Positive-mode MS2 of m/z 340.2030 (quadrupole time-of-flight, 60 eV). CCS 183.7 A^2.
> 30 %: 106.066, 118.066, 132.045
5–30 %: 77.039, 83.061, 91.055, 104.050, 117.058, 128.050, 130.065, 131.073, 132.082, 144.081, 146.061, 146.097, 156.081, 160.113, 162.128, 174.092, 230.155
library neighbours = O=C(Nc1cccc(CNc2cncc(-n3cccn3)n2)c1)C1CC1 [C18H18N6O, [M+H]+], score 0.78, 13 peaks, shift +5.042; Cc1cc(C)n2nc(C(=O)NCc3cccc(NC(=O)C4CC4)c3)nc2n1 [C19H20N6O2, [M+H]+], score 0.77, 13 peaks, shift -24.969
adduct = [M+H]+
candidate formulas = C18H30NO3P (-1.8 ppm), C20H25N3O2 (+3.1 ppm), C17H29N3O2S (-6.9 ppm), C15H23F2N7 (-7.6 ppm); 27 CHNOPSFCl formulas within 10 ppm
formula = C20H25N3O2
fragments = 132.045 C8H6NO+; 118.066 C8H8N+; 106.066 C7H8N+
smiles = O=C(CCCc1nc(C2CC2)no1)N1CCCCCc2ccccc21
